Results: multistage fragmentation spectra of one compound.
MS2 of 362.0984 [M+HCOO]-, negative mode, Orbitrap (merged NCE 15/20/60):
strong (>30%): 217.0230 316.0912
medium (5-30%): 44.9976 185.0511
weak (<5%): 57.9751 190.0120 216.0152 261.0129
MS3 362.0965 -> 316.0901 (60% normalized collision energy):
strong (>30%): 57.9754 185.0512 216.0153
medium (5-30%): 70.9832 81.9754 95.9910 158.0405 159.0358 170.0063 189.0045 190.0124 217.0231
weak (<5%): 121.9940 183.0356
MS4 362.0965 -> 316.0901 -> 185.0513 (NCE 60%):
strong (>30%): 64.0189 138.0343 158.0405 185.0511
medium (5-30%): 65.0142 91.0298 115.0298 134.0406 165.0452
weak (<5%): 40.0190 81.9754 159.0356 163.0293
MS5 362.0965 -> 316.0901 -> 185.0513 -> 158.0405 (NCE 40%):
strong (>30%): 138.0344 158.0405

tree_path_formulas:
C17H17FN3O3S- -(CH2O2)-> C16H15FN3OS-
1. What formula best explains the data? C16H16FN3OS
2. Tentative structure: CC(C)(C)NC(=O)c1csc2nc(-c3ccc(F)cc3)cn12
